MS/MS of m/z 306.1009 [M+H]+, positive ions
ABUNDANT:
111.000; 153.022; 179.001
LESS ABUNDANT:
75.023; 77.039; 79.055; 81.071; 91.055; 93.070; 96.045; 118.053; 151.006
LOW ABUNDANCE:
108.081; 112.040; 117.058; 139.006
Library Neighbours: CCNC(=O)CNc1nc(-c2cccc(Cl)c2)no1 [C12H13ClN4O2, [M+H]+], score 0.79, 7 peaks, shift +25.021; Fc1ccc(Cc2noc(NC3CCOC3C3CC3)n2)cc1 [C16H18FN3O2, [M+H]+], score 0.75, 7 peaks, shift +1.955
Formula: C15H16ClN3O2
Precursor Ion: C15H17ClN3O2+
Diagnostic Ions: 77.039 = phenyl
Groups: benzene ring, aryl chloride
Smiles: Clc1cccc(-c2noc(NC3CCOC3C3CC3)n2)c1
Instrument: Bruker timsTOF Pro 2
Collision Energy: 40 eV
Ccs: 171.2
